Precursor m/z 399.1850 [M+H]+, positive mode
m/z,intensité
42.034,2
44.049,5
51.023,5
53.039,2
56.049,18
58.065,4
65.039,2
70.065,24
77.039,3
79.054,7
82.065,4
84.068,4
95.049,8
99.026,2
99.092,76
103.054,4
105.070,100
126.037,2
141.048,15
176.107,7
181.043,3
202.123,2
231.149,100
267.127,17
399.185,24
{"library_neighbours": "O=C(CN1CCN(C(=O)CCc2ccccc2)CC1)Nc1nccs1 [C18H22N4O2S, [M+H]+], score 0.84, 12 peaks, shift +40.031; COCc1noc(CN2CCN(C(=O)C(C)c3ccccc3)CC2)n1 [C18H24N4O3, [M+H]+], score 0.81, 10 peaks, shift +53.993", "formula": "C21H26N4O2S", "smiles": "Cc1ccc(CC(=O)N2CCN(CC(=O)Nc3nc4c(s3)CCC4)CC2)cc1", "instrument": "Orbitrap ID-X, MSn scans merged into one pseudo-MS2", "collision_energy": "merged NCE 15/20/30/40/60"}
